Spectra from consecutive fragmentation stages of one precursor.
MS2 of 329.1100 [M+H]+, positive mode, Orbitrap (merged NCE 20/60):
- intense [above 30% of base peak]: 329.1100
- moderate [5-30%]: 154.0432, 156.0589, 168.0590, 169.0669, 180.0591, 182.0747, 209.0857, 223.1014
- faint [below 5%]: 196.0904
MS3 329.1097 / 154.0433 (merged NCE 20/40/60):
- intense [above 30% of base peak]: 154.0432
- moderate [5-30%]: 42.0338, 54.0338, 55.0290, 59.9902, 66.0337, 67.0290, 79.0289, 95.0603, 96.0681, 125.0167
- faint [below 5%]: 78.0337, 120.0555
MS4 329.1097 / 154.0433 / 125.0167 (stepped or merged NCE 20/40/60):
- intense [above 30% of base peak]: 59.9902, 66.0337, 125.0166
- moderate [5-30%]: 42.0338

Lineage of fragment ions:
C13H21N4O2S2+, minus C7H13NO2S gives C6H8N3S+, minus CH3N gives C5H5N2S+
Q: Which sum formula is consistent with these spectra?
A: C13H20N4O2S2
Q: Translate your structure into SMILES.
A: CSc1nc(C)cc(N2CCN(S(=O)(=O)C3CC3)CC2)n1
